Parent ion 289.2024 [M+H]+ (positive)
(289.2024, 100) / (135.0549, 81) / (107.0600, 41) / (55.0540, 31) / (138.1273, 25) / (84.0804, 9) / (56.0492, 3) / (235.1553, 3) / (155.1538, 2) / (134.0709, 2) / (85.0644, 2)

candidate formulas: C16H24N4O (+0.4 ppm), C16H32S2 (+2.0 ppm), C13H25FN4O2 (-3.6 ppm), C11H24F4N4 (+4.9 ppm)
formula: C16H24N4O
diagnostic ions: 84.0804 = tetrahydropyridinium (piperidine type)
smiles: O=C(CCc1cnccn1)NC1CCN(CC2CC2)CC1
instrument: Orbitrap ID-X
collision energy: NCE 20/30/60 merged
